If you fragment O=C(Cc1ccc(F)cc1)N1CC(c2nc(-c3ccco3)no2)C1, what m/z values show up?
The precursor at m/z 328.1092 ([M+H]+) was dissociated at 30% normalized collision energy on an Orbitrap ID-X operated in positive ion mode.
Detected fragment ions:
55.0176 [97] [C3H3O+]; 56.0493 [7] [C3H6N+]; 68.0492 [2] [C4H6N+]; 82.0284 [2] [C4H4NO+]; 84.0441 [26] [C4H6NO+]; 109.0445 [100] [C7H6F+]; 120.0553 [4] [C6H6N3+]; 121.0758 [3] [C7H9N2+]; 138.0665 [5] [C6H8N3O+]; 149.0708 [3] [C8H9N2O+]; 150.0662 [2] [C7H8N3O+]; 163.0500 [34] [C8H7N2O2+]; 192.0767 [16] [C9H10N3O2+]
